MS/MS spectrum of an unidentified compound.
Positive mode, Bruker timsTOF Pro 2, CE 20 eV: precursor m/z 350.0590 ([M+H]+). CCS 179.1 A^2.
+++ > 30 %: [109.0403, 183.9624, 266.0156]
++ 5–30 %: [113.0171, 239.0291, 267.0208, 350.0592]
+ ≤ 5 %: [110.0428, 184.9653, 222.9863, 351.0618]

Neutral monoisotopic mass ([M+H]+): 350.0590 - 1.0073 = 349.0517 Da
formula_candidates=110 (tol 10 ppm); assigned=C13H12ClN7OS; error=+1.3 ppm; rdbe=11
Interpreting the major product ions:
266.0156 C11H9ClN3OS+, loss of C2H4N4
183.9624 C7H3ClNOS+, loss of C6H10N6
109.0403 C5H5N2O+, loss of C8H8ClN5S
Interpreted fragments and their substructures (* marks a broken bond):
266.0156 *Sc1ccc(Cl)cc1NC(=O)c1ccnn1C
183.9624 *Sc1ccc(Cl)cc1NC(*)=O
109.0403 *C(=O)c1ccnn1C
Pretty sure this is c1(NC(=O)c2ccnn2C)cc(Cl)ccc1Sc1nnnn1C - formula checks out as C13H12ClN7OS.
